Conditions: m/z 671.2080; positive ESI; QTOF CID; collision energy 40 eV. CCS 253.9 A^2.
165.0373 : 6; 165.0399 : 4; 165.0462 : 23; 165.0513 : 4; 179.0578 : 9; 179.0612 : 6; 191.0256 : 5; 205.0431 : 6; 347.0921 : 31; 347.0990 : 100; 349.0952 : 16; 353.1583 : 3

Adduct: [2M+Na]+
Neutral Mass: 324.1079
Formula: C14H20N4OS2
Fragments: 205.0431 C10H9N2OS+; 191.0256 C7H8N2NaOS+; 179.0612 C7H12N2NaS+; 165.0462 C6H10N2NaS+
Smiles: CCC(NC(=O)NCC(C)c1nccs1)c1nc(C)cs1
